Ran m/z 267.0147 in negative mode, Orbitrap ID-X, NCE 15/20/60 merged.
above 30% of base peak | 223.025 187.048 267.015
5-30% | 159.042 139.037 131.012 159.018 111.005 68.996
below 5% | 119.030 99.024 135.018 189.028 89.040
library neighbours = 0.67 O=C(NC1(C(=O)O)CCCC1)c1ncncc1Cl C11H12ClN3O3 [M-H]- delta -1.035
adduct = [M-H]-
candidate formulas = C11H8O8 (+0.2 ppm), C14H11Cl2F (-0.8 ppm), C7H12F4O2S2 (+1.8 ppm), C9H8ClF3N2O2 (-2.5 ppm), C8H9FO9 (-4.0 ppm); 20 CHNOPSFCl formulas within 5 ppm
formula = C9H8ClF3N2O2
fragments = 223.025 C8H7ClF3N2-; 187.048 C8H6F3N2-; 159.018 C6H2F3N2-
smiles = O=C(O)Cn1nc(C(F)(F)F)c(Cl)c1C1CC1
